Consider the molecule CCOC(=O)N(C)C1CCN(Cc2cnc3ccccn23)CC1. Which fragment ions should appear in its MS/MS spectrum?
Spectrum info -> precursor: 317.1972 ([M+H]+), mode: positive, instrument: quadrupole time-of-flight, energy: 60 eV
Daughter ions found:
68.049:22[C4H6N+] 78.034:369[C5H4N+] 84.081:165[C5H10N+] 86.060:48[C4H8NO+] 94.065:20[C6H8N+] 96.081:90[C6H10N+] 105.045:27 119.061:904[C7H7N2+] 128.071:312[C6H10NO2+] 131.061:999[C8H7N2+]
